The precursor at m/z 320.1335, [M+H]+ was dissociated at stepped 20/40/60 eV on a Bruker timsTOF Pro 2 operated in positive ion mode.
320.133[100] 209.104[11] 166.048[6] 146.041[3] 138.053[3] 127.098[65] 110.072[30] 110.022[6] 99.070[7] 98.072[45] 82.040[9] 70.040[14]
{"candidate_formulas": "C12H16F3N5O2 (+1.9 ppm), C13H25Cl2F2NO (-6.0 ppm), C12H22ClN5OS (+9.0 ppm), C11H22N5O2PS (+9.5 ppm), C15H13N9 (-9.9 ppm); 40 CHNOPSFCl formulas within 10 ppm", "formula": "C12H16F3N5O2", "fragments": "209.104 C9H13N4O2+; 127.098 C5H11N4+; 110.072 C5H8N3+; 98.072 C4H8N3+; 70.040 C2H4N3+", "smiles": "CCn1cnnc1CNC(=O)C1CC(=O)N(CC(F)(F)F)C1"}
